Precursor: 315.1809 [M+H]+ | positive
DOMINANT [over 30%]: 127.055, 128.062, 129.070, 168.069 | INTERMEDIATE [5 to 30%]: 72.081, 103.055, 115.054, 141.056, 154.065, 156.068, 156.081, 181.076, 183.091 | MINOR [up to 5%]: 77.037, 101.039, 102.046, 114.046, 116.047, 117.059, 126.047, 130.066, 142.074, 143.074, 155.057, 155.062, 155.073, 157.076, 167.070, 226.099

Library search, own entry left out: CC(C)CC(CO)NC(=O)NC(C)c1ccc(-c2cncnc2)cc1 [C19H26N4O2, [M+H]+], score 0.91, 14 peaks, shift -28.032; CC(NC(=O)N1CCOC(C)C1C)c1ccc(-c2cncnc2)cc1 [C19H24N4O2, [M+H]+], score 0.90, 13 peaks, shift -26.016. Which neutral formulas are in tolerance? C12H22F4N4O (+2.1 ppm), C17H22N4O2 (-2.1 ppm), C8H24FN8O2P (-2.4 ppm), C14H28F2O3S (+2.9 ppm), C10H22N10S (-4.3 ppm); 28 CHNOPSFCl formulas within 10 ppm. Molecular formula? C17H22N4O2. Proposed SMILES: c1cc(-c2cncnc2)ccc1C(C)NC(=O)NCC(C)(C)O. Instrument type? Bruker timsTOF Pro 2. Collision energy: 60 eV. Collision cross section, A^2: 180.9.
